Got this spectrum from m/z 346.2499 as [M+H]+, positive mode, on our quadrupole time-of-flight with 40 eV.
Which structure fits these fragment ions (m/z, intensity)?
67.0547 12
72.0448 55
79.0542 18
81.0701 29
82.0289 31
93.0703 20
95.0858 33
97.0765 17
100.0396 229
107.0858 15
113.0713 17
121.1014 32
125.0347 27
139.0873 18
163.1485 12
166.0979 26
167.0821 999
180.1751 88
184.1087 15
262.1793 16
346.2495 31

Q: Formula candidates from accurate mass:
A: C13H31N9S (+0.9 ppm), C20H31N3O2 (+2.9 ppm), C10H29F2N9O2 (+4.0 ppm), C15H32ClN7 (+5.4 ppm); 14 CHNOPSFCl formulas within 10 ppm
Q: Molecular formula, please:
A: C20H31N3O2
Q: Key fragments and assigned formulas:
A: 180.1751 C12H22N+, 167.0821 C8H11N2O2+, 121.1014 C9H13+, 95.0858 C7H11+, 82.0289 C4H4NO+, 72.0448 C3H6NO+
Q: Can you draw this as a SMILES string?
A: CC(C)c1nnc(CCC(=O)N2CCCC2CC2CC3CCC2C3)o1
